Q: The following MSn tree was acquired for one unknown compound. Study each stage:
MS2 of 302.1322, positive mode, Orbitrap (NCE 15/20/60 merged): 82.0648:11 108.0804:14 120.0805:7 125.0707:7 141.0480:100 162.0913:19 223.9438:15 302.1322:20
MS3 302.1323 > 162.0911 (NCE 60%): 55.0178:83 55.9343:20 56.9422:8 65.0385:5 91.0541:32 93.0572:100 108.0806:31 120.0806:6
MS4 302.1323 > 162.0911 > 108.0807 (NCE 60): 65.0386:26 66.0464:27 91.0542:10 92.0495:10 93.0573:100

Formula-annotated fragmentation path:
C16H20N3OS+ -(C6H8N2S)-> C10H12NO+ -(C3H2O)-> C7H10N+
Q: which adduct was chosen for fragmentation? [M+H]+. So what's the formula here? C16H19N3OS. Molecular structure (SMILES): c1c(C)cccc1NC(=O)CCSc1nc(C)cc(C)n1.
